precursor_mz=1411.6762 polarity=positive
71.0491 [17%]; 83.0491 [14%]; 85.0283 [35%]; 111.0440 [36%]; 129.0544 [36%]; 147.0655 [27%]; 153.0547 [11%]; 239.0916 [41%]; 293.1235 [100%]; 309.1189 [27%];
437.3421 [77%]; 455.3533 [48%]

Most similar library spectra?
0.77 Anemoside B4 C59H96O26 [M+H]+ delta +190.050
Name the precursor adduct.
[M+H]+
Elemental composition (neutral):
C66H106O32
What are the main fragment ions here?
293.1235 C12H21O8+; 147.0655 C6H11O4+; 129.0544 C6H9O3+; 111.0440 C6H7O2+; 85.0283 C4H5O2+
Can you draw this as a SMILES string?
CC1OC(OC2C(C)OC(OC3C(OC(=O)C45CCC(C)(C)CC4C4=CCC6C7(C)CCC(OC8OC(C(=O)O)C(O)C(O)C8OC8OC(CO)C(O)C(OC9OC(C)C(O)C(O)C9O)C8O)C(C)(CO)C7CCC6(C)C4(C)CC5)OC(CO)C(O)C3O)C(O)C2O)C(O)C(O)C1O
Instrument:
Orbitrap ID-X, MSn scans merged into one pseudo-MS2
Which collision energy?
NCE 15/20/40/60 merged
